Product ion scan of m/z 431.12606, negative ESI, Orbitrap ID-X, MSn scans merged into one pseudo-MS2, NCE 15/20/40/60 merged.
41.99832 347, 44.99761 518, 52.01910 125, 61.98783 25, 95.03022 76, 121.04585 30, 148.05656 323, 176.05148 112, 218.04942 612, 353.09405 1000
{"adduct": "[M+HCOO]-", "neutral_mass": "386.1278", "candidate_formulas": "C20H19FN2O5 (+0.1 ppm), C21H23O5P (-1.2 ppm), C16H18N8O2S (+1.3 ppm); 73 CHNOPSFCl formulas within 5 ppm", "formula": "C20H19FN2O5", "precursor_ion": "C21H20FN2O7-", "fragments": "353.09405 C19H14FN2O4-; 218.04942 C11H7FN2O2-; 176.05148 C10H7FNO-; 148.05656 C9H7FN-; 95.03022 C6H4F-; 52.01910 C3H2N-; 44.99761 CHO2-; 41.99832 CNO-", "diagnostic_ions": "41.99832 = cyanate", "smiles": "COC(=O)N1CCc2ccc(F)cc2C1C(=O)NCc1ccc2c(c1)OCO2"}
